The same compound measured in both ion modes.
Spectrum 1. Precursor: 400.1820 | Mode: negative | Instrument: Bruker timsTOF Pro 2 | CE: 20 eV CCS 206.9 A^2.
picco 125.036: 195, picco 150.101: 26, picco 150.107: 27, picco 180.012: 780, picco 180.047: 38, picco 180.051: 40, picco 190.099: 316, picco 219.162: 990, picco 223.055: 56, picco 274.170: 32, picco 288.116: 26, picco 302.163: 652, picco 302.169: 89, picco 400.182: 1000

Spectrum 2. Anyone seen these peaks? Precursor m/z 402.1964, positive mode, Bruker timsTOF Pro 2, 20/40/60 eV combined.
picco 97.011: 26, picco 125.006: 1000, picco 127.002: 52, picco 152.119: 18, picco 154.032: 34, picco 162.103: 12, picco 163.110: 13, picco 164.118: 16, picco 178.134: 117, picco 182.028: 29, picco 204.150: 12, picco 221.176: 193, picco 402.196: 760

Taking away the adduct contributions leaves 401.1893 from 400.1820 as [M-H]-; 401.1891 from 402.1964 as [M+H]+.
- Molecular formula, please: C20H27N5O2S
- Product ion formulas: from the [M-H]- precursor, 302.163 C15H20N5O2-; 219.162 C12H19N4-; 190.099 C10H12N3O-; 180.012 C8H6NO2S-; 125.036 C5H5N2O2-
- Which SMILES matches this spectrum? Cc1cc(N2CCN(C(=O)CNC(=O)c3ccc(C)s3)CC2)nc(C(C)C)n1
- What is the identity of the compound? 5-methyl-N-(2-{4-[6-methyl-2-(propan-2-yl)pyrimidin-4-yl]piperazin-1-yl}-2-oxoethyl)thiophene-2-carboxamide
